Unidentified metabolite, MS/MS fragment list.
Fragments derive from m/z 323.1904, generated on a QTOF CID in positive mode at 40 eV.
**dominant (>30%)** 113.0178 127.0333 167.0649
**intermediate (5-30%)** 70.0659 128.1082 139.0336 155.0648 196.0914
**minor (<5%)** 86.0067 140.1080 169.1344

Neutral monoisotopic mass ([M+H]+): 323.1904 - 1.0073 = 322.1831 Da
Only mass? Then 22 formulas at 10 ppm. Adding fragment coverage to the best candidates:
C16H26N4OS +1.2 ppm, 100%
C13H27FN4O2S -2.3 ppm, 66%
C14H31N2O2PS -3.9 ppm, 66%
C9H23FN10S +6.0 ppm, 96%
Discriminating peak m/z 128.1082: C16H26N4OS explains as C7H14NO+; C9H23FN10S has no candidate.
The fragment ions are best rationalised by C16H26N4OS (delta +1.2 ppm, RDBE 6).
Fragment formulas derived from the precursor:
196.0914 C9H14N3S+, loss of C7H13NO
167.0649 C8H11N2S+, loss of C8H16N2O
139.0336 C6H7N2S+, loss of C10H20N2O
127.0333 C5H7N2S+, loss of C11H20N2O
113.0178 C4H5N2S+, loss of C12H22N2O
Portions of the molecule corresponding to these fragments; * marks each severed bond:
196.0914 *CNC1CCN(c2nccs2)CC1
167.0649 *C1CCN(c2nccs2)CC1
This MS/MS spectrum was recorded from O=C(CCNC1CCN(c2nccs2)CC1)NC1CCCC1, which has the formula C16H26N4OS.
